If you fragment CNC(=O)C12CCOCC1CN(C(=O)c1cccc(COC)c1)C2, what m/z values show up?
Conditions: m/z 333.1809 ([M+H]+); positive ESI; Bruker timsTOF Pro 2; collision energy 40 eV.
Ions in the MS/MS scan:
77.039 3
89.039 26
91.055 13
108.081 2
119.050 23
121.066 25
126.092 3
149.061 100
152.107 3
165.102 3
208.097 3
CCS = 181.0
